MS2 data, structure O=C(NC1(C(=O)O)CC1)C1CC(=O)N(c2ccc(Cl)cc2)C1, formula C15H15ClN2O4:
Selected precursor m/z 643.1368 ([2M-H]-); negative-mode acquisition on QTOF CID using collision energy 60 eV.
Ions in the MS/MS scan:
major (>30%): 138.0562 [C7H8NO2-] / 150.0563 [C8H8NO2-] / 182.0457 [C8H8NO4-] / 194.0451 [C9H8NO4-]. moderate (5-30%): 109.0166 / 110.0607 [C6H8NO-] / 126.0119 [C6H5ClN-] / 321.0649 [C15H14ClN2O4-].
CCS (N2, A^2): 244.8
